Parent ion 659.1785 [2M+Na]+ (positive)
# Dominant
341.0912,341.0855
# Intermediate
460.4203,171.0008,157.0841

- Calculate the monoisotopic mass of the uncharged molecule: 318.0951
- Composition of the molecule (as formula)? C15H15FN4OS
- Instrument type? Bruker timsTOF Pro 2
- Collision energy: 40 eV
- CCS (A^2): 231.3
